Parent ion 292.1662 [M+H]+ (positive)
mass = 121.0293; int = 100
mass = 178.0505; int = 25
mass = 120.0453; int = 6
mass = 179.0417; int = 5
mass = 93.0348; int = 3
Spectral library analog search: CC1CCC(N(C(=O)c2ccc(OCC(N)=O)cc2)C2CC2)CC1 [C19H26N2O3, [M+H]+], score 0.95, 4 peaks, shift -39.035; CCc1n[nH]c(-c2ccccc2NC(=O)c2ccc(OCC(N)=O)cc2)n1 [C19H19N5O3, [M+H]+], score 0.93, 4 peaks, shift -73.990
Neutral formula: C15H21N3O3
Give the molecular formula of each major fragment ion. 178.0505 C9H8NO3+; 121.0293 C7H5O2+; 120.0453 C7H6NO+; 93.0348 C6H5O+
2D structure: CNC1CCCN(C(=O)c2ccc(OCC(N)=O)cc2)C1
Which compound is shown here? 2-{4-[3-(methylamino)piperidine-1-carbonyl]phenoxy}acetamide
Instrument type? Bruker timsTOF Pro 2
Which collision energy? 40 eV
CCS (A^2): 176.7
